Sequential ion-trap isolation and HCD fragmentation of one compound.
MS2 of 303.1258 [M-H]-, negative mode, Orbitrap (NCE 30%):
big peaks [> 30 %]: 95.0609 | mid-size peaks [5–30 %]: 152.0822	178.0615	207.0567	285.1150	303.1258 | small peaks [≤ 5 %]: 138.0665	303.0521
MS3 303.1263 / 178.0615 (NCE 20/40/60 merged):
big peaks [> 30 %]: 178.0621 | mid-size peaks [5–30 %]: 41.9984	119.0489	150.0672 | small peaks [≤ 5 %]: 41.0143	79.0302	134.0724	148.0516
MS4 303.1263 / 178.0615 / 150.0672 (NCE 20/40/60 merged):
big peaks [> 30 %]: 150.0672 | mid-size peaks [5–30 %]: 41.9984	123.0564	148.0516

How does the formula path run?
C15H16FN4O2-, minus C7H8FN gives C8H8N3O2-, minus CO gives C7H8N3O-
{"formula": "C15H17FN4O2", "smiles": "Cc1nc(N)n(CC(=O)NCc2ccc(F)cc2)c(=O)c1C"}
